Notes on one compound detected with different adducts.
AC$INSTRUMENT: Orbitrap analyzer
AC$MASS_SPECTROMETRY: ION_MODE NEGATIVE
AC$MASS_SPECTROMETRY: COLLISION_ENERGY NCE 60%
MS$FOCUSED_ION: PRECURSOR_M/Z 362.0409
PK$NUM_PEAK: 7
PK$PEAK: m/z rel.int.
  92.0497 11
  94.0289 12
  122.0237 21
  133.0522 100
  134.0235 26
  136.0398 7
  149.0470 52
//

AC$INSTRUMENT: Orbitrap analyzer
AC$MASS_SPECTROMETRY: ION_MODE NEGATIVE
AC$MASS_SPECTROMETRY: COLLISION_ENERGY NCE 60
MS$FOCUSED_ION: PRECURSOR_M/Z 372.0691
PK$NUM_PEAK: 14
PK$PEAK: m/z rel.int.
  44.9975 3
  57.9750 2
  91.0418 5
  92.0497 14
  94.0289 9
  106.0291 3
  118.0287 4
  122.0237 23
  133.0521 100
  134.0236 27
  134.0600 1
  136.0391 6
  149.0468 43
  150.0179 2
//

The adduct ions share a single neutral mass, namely 327.0715 from 362.0409 as [M+Cl]-, 327.0709 from 372.0691 as [M+HCOO]-.
- Empirical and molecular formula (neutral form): C13H17N3O3S2
- What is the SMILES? CCSC1=NCCN1S(=O)(=O)c1ccc(NC(C)=O)cc1
